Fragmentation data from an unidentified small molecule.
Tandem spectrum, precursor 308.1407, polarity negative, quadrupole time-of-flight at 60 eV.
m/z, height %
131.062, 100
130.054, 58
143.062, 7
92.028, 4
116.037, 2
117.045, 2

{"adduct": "[M-H]-", "fragments": "143.062 C9H7N2-; 131.062 C8H7N2-; 130.054 C8H6N2-", "formula": "C18H19N3O2", "rdbe": "11", "groups": "amide, benzene ring, imidazole", "smiles": "CCOc1ccc(C(=O)NCCc2nc3ccccc3[nH]2)cc1", "name": "N-[2-(1H-1,3-benzodiazol-2-yl)ethyl]-4-ethoxybenzamide"}
